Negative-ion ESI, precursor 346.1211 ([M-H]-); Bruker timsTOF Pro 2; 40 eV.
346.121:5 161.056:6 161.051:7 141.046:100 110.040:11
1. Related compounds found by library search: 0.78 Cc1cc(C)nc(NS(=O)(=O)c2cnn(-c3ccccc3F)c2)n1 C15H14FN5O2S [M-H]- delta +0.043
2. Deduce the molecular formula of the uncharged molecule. C17H18FN3O4
3. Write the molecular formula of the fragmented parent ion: C17H17FN3O4-
4. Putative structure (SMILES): N(CC(=O)O)(C(=O)c1ccn(-c2ccccc2F)n1)C1CCOCC1
5. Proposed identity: 2-{1-[1-(2-fluorophenyl)-1H-pyrazol-3-yl]-N-(oxan-4-yl)formamido}acetic acid
